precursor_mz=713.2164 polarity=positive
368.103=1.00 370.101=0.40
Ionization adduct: [2M+Na]+
Monoisotopic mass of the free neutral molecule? 345.1132
Formula: C19H20ClNO3
Instrument: Bruker timsTOF Pro 2
CE: 20 eV
CCS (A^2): 262.9
